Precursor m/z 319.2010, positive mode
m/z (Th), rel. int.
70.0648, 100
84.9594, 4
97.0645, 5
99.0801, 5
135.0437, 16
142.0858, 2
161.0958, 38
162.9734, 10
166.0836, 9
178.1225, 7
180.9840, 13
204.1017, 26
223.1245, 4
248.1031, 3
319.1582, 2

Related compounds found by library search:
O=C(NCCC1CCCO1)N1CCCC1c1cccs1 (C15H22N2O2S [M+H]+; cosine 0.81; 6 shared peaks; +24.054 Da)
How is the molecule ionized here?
[M+H]+
Top-ranked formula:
C18H26N2O3
Annotated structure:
COc1ccc(C2CCCN2C(=O)NCC2CCOCC2)cc1
Instrument:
Orbitrap ID-X
CE:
NCE 30
